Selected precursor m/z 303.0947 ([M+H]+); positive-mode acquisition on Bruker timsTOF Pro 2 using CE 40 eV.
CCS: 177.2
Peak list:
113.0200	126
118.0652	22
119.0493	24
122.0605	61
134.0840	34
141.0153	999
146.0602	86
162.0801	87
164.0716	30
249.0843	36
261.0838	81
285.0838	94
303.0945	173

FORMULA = C16H12F2N2O2
SMILES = N(C(=O)c1cc(F)cc(F)c1)c1ccc2c(c1)CCC(=O)N2
